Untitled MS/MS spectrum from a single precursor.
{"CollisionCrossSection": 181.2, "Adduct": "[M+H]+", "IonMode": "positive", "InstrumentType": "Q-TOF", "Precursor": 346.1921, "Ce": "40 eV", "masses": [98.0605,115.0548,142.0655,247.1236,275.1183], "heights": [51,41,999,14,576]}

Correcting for [M+H]+, the parent compound comes out at 346.1921 - 1.0073 = 345.1848 Da.
Candidates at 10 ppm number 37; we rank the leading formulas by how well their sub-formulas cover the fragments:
C22H23N3O +2.1 ppm, 100%
C20H28NO2P -2.7 ppm, 100%
C21H28ClNO -3.2 ppm, 100%
C15H20FN9 +6.5 ppm, 100%
C9H28ClN9OS +6.4 ppm, 95%
No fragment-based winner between C22H23N3O and C15H20FN9; C22H23N3O is assigned (+2.1 ppm, RDBE 13).
What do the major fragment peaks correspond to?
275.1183 C18H15N2O+, loss of pyrrolidine (C4H9N)
142.0655 C10H8N+, loss of C12H16N2O
98.0605 C5H8NO+, loss of C17H16N2
Proposed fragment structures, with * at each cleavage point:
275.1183 *C(=O)c1ccc(NCc2cnc3ccccc3c2)c(C)c1
142.0655 *Cc1cnc2ccccc2c1
98.0605 *C(=O)N1CCCC1
The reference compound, Cc1cc(C(=O)N2CCCC2)ccc1NCc1cnc2ccccc2c1, has the formula C22H23N3O.
